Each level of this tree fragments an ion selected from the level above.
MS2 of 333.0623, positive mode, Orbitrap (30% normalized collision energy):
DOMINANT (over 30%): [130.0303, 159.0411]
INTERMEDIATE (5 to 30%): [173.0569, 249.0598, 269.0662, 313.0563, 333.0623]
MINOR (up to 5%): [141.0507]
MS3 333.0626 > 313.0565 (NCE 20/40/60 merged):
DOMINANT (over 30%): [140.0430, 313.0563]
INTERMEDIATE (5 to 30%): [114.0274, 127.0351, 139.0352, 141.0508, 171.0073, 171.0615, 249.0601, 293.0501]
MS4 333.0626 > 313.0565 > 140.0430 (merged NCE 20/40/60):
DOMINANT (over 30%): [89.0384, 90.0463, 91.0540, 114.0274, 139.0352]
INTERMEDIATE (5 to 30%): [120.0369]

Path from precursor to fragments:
C12H12F3N4O2S+ -(FH)-> C12H11F2N4O2S+ -(C4H5N4O2S)-> C8H6F2+
1. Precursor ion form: [M+H]+
2. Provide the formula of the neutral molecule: C12H11F3N4O2S
3. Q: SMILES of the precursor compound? COC(=O)Nc1nc(SCc2cccc(C(F)(F)F)c2)n[nH]1
